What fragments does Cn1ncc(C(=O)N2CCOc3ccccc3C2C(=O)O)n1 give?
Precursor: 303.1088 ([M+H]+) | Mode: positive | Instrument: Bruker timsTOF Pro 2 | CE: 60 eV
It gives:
110.035 (100) C4H4N3O+
83.024 (35)
109.052 (15) C4H5N4+
Collision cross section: 163.9
